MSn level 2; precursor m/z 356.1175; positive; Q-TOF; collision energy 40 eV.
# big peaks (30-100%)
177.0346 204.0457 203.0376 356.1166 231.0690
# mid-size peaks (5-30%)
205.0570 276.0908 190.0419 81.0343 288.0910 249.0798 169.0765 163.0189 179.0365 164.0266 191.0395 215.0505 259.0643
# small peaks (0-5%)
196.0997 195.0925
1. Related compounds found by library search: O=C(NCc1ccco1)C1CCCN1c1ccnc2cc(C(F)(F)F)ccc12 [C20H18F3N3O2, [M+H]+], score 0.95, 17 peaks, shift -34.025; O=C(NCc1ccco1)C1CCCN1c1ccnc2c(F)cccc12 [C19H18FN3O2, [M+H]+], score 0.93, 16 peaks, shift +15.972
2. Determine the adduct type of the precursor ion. [M+H]+
3. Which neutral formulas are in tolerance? C25H13N3 (-2.0 ppm), C19H18ClN3O2 (+4.1 ppm), C12H23FN3O4PS (-8.1 ppm); 85 CHNOPSFCl formulas within 10 ppm
4. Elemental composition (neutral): C19H18ClN3O2
5. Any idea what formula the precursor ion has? C19H19ClN3O2+
6. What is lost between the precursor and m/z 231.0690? C6H7NO2
7. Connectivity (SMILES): O=C(NCc1ccco1)C1CCCN1c1ccnc2ccc(Cl)cc12
